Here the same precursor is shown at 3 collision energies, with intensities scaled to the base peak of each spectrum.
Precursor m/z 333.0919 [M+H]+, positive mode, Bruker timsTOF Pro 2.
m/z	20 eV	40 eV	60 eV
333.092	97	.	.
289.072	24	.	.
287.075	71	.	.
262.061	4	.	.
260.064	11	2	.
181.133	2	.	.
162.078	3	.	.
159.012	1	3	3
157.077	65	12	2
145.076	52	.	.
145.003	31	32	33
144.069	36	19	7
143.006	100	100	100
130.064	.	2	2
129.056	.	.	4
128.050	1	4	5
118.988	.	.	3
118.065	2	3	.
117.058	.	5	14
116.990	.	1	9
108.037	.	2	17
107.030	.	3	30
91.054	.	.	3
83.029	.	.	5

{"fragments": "143.006 C7H5ClF+, 108.037 C7H5F+, 107.030 C7H4F+", "formula": "C16H14ClFN4O", "smiles": "OCc1cn(-c2ccc(NCc3ccc(F)c(Cl)c3)cc2)nn1"}
